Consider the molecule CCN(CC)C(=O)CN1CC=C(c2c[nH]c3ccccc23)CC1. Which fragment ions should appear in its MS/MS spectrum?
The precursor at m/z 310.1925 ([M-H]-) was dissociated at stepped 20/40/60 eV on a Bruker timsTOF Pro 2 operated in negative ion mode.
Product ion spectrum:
x = np.array([140.050, 153.059, 168.081, 310.193])
intensity = np.array([13, 7, 100, 44])
assignment = ["C10H6N-", "C11H7N-", "C12H10N-", "C19H24N3O-"]
